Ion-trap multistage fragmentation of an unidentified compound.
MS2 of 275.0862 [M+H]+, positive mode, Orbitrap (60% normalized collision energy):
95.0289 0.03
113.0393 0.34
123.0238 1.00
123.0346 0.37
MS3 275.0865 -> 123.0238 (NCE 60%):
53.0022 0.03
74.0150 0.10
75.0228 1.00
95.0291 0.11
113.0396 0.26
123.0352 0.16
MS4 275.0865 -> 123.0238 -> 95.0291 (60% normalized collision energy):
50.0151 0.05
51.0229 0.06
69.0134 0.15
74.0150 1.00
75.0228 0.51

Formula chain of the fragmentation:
C11H16FN2O3S+ -(C4H12N2O2S)-> C7H4FO+ -(CO)-> C6H4F+
Formula	C11H15FN2O3S
Smiles	CN(CCNS(C)(=O)=O)C(=O)c1ccc(F)cc1
